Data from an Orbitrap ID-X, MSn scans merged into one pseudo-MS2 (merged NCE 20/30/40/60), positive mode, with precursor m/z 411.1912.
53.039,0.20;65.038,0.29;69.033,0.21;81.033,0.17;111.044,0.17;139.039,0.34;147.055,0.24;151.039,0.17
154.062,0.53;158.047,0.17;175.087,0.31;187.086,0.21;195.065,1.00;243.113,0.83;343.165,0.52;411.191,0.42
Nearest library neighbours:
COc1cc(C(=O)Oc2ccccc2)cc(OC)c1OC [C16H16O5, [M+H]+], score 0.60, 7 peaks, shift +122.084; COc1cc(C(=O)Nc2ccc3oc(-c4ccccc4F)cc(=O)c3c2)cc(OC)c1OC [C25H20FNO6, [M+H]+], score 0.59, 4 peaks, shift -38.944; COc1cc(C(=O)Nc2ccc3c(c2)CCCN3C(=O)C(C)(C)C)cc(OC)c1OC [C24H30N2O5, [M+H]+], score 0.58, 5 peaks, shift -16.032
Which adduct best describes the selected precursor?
[M+H]+
Formula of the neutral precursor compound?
C23H26N2O5
Major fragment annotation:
343.165 C19H23N2O4+; 243.113 C14H15N2O2+; 195.065 C10H11O4+; 187.086 C11H11N2O+; 175.087 C10H11N2O+; 154.062 C8H10O3+; 69.033 C4H5O+; 53.039 C4H5+
Structural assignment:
COc1cc(C(=O)Nc2ccc3c(c2)N(C(=O)C2CC2)CCC3)cc(OC)c1OC
